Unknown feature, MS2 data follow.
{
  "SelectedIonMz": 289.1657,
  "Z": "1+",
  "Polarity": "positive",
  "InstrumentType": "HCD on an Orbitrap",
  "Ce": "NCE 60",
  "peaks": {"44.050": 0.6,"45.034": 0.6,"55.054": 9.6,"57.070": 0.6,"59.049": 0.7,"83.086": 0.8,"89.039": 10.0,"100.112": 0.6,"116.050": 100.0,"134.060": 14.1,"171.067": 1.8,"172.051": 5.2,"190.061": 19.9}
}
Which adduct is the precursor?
[M+H]+
Candidate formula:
C15H20N4O2
2D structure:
CCC(C)C(CO)NC(=O)c1cc(-c2ccccn2)n[nH]1
